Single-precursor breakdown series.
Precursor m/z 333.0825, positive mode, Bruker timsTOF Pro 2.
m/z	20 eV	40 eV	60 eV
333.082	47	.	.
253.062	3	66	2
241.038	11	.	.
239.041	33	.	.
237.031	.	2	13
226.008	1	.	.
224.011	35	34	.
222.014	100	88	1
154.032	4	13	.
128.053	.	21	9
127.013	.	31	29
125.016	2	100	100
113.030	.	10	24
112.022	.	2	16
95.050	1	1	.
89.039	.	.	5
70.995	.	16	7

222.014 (C11H9ClNS+) is most intense at low collision energy but is overtaken by 125.016 (C7H6Cl+) at high collision energy.
adduct: [M+H]+
formula: C17H17ClN2OS
smiles: C#CCCCC(=O)NCc1csc(Cc2ccc(Cl)cc2)n1
